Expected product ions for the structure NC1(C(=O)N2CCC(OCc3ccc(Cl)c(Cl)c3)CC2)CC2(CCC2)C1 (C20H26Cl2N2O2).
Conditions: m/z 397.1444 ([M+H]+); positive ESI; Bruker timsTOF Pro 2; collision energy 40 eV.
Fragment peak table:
260.061 379 C12H16Cl2NO+
203.155 70 C13H19N2+
158.977 999 C7H5Cl2+
138.092 80 C8H12NO+
121.065 49 C8H9O+
110.097 752 C7H12N+
100.076 61 C5H10NO+
93.070 495 C7H9+
91.055 243 C7H7+
84.082 447 C5H10N+
82.066 69 C5H8N+
77.039 208 C6H5+
Collision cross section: 188.6
